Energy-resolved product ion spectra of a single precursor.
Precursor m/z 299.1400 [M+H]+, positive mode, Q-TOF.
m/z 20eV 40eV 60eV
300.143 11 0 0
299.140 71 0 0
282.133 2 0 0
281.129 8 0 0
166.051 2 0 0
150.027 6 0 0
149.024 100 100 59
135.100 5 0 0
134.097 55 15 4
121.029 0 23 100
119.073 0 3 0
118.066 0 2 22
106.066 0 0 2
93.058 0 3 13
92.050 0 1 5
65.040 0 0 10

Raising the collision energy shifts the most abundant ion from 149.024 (C8H5O3+) to 121.029 (C7H5O2+).
1. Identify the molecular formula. C17H18N2O3
2. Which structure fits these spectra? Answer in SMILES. CC(C)C(NC(=O)c1ccc2c(c1)OCO2)c1ccccn1
